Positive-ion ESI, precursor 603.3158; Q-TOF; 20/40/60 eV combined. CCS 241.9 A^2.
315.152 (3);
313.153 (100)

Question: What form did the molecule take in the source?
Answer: [2M+Na]+
Question: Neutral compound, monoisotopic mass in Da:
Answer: 290.1630
Question: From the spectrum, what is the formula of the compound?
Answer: C16H22N2O3
Question: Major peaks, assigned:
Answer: 313.153 C16H22N2NaO3+
